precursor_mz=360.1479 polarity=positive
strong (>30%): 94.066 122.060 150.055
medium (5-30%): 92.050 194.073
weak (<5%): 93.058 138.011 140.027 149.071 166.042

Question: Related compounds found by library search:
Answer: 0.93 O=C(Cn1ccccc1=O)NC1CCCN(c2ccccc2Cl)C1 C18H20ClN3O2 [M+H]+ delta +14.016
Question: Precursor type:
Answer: [M+H]+
Question: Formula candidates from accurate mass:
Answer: C19H22ClN3O2 (+1.6 ppm), C18H27Cl2NO2 (-3.5 ppm), C12H24F3N5S2 (-5.3 ppm); 69 CHNOPSFCl formulas within 10 ppm
Question: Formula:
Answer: C19H22ClN3O2
Question: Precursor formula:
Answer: C19H23ClN3O2+
Question: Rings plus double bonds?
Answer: 10
Question: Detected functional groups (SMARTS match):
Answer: amide; aniline nitrogen; benzene ring; pyridine; piperidine; aryl chloride
Question: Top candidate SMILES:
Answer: Cc1ccn(CC(=O)NC2CCCN(c3ccccc3Cl)C2)c(=O)c1
Question: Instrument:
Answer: Bruker timsTOF Pro 2
Question: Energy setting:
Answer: 40 eV
Question: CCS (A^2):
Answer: 183.3
